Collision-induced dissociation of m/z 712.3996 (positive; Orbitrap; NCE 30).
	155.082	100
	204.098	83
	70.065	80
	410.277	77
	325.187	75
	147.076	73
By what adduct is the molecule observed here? [M+H]+. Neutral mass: 711.3915. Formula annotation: C31H53N9O10. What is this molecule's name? Gplgiagq. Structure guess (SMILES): CCC(C)C(NC(=O)CNC(=O)C(CC(C)C)NC(=O)C1CCCN1C(=O)CN)C(=O)NC(C)C(=O)NCC(=O)NC(CCC(N)=O)C(=O)O.
